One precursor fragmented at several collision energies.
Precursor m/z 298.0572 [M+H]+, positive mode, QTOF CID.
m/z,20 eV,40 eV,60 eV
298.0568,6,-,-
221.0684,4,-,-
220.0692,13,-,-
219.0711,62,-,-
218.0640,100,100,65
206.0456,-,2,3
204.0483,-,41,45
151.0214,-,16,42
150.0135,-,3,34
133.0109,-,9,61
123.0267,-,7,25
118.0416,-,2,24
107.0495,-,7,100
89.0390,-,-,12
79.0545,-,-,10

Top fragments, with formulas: 219.0711 C12H13NOS+, 218.0640 C12H12NOS+, 204.0483 C11H10NOS+. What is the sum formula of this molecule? C13H15NO3S2. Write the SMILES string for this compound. CC(C)(c1nc(-c2ccc(O)cc2)cs1)S(C)(=O)=O.
